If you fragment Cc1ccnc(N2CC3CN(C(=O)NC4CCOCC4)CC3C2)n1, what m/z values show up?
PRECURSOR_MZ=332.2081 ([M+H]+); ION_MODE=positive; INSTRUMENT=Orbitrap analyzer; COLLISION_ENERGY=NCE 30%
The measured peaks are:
126.1273; 5,
136.0866; 17,
160.0867; 3,
172.0867; 14,
205.1448; 67,
231.1241; 100,
332.2088; 41
